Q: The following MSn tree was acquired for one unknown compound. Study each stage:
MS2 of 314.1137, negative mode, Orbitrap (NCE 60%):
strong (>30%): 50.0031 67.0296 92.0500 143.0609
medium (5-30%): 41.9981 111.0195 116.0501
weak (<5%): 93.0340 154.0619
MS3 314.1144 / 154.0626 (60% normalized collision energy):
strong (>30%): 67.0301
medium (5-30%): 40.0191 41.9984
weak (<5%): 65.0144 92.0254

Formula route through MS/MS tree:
C16H16N3O4-, minus C10H8O2 gives C6H8N3O2-
Which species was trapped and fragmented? [M-H]-
What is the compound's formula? C16H17N3O4
Structure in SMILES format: c1ccccc1-n1cncc1C(=O)N1CCOC(CC(=O)O)C1
